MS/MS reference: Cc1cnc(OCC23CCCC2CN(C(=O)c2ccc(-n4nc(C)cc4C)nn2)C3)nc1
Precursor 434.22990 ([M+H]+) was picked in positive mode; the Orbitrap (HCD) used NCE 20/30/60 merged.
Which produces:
324.18144=1.00(C18H22N5O+)  219.08768=0.31  434.22906=0.28(C23H28N7O2+)  173.07099=0.20(C10H9N2O+)  95.06020=0.14(C5H7N2+)  111.05505=0.13(C5H7N2O+)  122.07111=0.12(C6H8N3+)  107.08527=0.10(C8H11+)  79.05403=0.08(C6H7+)  145.07585=0.06(C9H9N2+)  230.10347=0.06(C11H12N5O+)  67.05403=0.06(C5H7+)  218.10353=0.06(C10H12N5O+)  91.05403=0.04(C7H7+)  118.06496=0.02(C8H8N+)  97.07581=0.02(C5H9N2+)
